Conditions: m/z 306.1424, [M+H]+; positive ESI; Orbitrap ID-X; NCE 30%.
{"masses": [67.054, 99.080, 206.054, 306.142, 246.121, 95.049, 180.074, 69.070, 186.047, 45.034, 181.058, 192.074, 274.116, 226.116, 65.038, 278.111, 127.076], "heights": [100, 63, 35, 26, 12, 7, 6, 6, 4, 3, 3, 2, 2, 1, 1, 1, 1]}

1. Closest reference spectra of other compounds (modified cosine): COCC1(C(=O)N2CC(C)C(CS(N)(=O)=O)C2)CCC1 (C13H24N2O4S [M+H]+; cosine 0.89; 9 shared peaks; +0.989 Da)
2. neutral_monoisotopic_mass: 305.1351
3. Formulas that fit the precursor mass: C13H18F3N3O2 (0.0 ppm), C18H21ClFN (+1.5 ppm), C14H22F2NO2P (-1.6 ppm), C11H23N5OS2 (+2.4 ppm), C8H19ClF3N7 (+2.8 ppm); 11 CHNOPSFCl formulas within 5 ppm
4. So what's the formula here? C13H18F3N3O2
5. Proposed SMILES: COCC1(C(=O)Nc2c(C)c(C(F)(F)F)nn2C)CCC1
